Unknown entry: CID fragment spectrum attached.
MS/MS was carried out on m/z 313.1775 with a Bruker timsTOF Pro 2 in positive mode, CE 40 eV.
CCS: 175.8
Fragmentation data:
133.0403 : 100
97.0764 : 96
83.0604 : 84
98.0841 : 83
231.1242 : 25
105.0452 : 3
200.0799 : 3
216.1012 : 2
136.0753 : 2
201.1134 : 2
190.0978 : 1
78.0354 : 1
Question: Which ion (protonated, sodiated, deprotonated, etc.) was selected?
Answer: [M+H]+
Question: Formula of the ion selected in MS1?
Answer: C16H21N6O+
Question: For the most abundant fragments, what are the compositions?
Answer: 133.0403 C7H5N2O+, 97.0764 C5H9N2+, 83.0604 C4H7N2+
Question: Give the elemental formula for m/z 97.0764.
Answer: C5H9N2+
Question: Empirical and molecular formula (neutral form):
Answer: C16H20N6O
Question: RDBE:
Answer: 10
Question: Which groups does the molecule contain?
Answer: amide; tertiary amine; nitrile; piperazine; imidazole
Question: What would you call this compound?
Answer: 1-methyl-5-[4-methyl-3-(1-methyl-1H-imidazol-2-yl)piperazine-1-carbonyl]-1H-pyrrole-3-carbonitrile
Question: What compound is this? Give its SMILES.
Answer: CN1CCN(C(=O)c2cc(C#N)cn2C)CC1c1nccn1C
